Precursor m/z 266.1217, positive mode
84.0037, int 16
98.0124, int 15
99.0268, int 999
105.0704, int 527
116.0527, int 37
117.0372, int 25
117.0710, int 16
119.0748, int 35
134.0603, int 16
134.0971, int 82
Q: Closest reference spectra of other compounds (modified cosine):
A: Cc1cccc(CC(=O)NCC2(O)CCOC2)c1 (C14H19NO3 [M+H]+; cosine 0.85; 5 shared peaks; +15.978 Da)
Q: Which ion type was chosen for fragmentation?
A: [M+H]+
Q: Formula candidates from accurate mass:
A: C14H19NO2S (+2.9 ppm), C11H17F2NO4 (+7.0 ppm), C11H23NO2S2 (-9.8 ppm); 12 CHNOPSFCl formulas within 10 ppm
Q: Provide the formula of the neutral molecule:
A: C14H19NO2S
Q: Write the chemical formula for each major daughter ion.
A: 134.0971 C9H12N+, 119.0748 C5H13NS+, 116.0527 C5H10NS+, 105.0704 C8H9+, 99.0268 C5H7S+
Q: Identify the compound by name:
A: N-[(3-hydroxythiolan-3-yl)methyl]-2-(4-methylphenyl)acetamide
Q: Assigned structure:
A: c1cc(C)ccc1CC(=O)NCC1(O)CCSC1
Q: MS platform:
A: Bruker timsTOF Pro 2
Q: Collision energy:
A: 40 eV
Q: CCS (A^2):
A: 162.7
